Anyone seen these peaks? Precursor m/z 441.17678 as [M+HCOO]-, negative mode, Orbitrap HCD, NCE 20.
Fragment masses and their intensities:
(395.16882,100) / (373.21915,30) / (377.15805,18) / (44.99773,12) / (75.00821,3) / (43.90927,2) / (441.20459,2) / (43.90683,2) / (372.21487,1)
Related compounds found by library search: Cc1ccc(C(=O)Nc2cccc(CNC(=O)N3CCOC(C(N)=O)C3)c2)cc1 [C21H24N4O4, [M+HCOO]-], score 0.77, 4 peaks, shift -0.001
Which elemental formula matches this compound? C20H28O8
What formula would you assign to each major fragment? 44.99773 CHO2-
What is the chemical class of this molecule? Terpene lactones
Biosynthetic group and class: Terpenoids; Triterpenoids
What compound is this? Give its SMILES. CC1=CC(=O)C(O)C2(C)C1CC1OC(=O)C(O)C3(O)C(C)C(O)C(O)C2C13C
Putative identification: 14,15beta-dihydroxyklaineanone
Producer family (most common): Simaroubaceae
